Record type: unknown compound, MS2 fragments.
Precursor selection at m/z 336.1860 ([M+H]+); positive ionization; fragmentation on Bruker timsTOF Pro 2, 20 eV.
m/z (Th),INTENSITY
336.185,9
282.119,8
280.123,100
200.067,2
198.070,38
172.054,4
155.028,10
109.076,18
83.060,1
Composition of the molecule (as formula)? C16H25N5OS. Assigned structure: Cc1nn(C(C)(C)C)cc1C(C)NC(=O)NCc1scnc1C. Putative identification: 1-[1-(1-tert-butyl-3-methyl-1H-pyrazol-4-yl)ethyl]-3-[(4-methyl-1,3-thiazol-5-yl)methyl]urea.
